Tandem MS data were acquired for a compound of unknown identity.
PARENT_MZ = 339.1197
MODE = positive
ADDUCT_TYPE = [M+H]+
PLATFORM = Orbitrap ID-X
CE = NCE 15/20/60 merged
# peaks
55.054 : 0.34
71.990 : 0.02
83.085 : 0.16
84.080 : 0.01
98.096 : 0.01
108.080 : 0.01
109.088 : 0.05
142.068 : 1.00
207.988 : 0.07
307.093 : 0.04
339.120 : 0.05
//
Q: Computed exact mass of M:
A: 338.1123
Q: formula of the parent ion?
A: C16H23N2O2S2+
Q: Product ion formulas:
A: 307.093 C15H19N2OS2+, 207.988 C9H6NOS2+, 142.068 C7H12NS+, 83.085 C6H11+, 55.054 C4H7+
Q: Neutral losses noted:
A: CH4O (methanol) to 307.093
Q: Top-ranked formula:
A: C16H22N2O2S2
Q: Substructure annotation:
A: ester, methoxy, piperidine, thiophene
Q: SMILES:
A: COC(=O)c1c(NC(=S)N2CCCC(C)C2)sc2c1CCC2
